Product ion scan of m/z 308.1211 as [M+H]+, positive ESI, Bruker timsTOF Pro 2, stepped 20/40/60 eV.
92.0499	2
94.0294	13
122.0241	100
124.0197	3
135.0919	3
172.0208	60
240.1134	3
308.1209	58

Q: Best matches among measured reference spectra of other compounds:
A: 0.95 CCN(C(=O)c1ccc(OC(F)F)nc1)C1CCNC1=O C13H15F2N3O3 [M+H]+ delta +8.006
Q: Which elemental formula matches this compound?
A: C15H15F2N3O2
Q: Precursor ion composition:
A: C15H16F2N3O2+
Q: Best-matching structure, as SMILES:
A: C(C)N(Cc1ccccn1)C(=O)c1ccc(OC(F)F)nc1
